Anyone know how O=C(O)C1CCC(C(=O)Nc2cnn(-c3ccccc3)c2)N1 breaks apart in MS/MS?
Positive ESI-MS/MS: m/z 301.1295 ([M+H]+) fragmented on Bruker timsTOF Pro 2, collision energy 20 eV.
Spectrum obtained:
big peaks (>30%): 160.0878 [C9H10N3+] 255.1245 [C14H15N4O+] 301.1302 [C15H17N4O3+] | mid-size peaks (5-30%): 114.0556 [C5H8NO2+] 188.0824 [C10H10N3O+] | small peaks (<5%): 68.0506 [C4H6N+]
Ion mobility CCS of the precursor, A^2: 172.3
